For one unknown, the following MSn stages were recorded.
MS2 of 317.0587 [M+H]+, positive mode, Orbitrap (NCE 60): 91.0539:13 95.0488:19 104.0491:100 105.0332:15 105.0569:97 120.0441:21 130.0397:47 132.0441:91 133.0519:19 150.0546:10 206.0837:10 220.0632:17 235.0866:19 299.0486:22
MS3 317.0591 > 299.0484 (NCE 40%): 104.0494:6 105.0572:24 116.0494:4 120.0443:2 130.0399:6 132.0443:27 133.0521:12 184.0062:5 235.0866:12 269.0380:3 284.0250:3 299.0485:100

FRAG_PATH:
C15H13N2O4S+ -(H2O)-> C15H11N2O3S+
formula: C15H12N2O4S
smiles: O=C(O)c1ccccc1N(C)C1=NS(=O)(=O)c2ccccc21
name: 2-[(1,1-dioxido-1,2-benzisothiazol-3-yl)(methyl)amino]benzoic acid
